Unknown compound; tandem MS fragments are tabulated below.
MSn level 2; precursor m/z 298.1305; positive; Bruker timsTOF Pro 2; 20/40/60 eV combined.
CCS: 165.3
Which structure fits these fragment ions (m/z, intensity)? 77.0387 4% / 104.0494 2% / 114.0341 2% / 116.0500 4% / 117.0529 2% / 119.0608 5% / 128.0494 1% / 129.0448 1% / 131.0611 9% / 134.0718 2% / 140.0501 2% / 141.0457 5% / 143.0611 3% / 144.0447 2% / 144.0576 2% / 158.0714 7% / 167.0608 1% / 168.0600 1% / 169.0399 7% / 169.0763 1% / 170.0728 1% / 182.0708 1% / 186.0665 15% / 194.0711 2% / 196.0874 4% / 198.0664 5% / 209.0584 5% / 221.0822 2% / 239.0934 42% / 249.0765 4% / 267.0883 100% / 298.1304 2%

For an [M+H]+ ion, the uncharged species has mass 298.1305 - 1.0073 = 297.1232 Da.
Against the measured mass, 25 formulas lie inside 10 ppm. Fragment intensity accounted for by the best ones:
C7H17ClFN9O +1.2 ppm, 83%
C15H15N5O2 +2.2 ppm, 98%
C10H16ClN9 +5.1 ppm, 85%
Checked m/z 221.0822 again - fits C13H9N4+ under C15H15N5O2, nothing fits under C10H16ClN9.
Top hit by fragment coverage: C15H15N5O2 [+2.2 ppm, RDBE 11]
Reading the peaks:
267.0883 C14H11N4O2+, loss of methylamine (CH5N)
249.0765 C14H9N4O+, loss of CH7NO
239.0934 C13H11N4O+, loss of C2H5NO
77.0387 C6H5+, loss of C9H11N5O2; phenyl
Solution: N-methyl-3-{4-oxo-1-phenyl-1H,4H,5H-pyrazolo[3,4-d]pyrimidin-6-yl}propanamide (C15H15N5O2), SMILES CNC(=O)CCc1nc2c(cnn2-c2ccccc2)c(=O)[nH]1.
